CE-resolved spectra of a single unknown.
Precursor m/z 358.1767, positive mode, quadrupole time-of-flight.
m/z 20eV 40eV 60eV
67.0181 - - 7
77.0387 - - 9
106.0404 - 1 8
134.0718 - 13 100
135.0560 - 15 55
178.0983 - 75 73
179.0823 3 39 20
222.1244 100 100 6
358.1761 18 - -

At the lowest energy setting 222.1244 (C11H16N3O2+) is the base peak; at the highest, 134.0718 (C7H8N3+) is.
1. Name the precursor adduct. [M+H]+
2. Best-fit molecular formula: C19H23N3O4
3. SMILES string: COc1ccc2c(c1)CN(C(=O)c1n[nH]c3c1CC(C)OC3C)CCO2
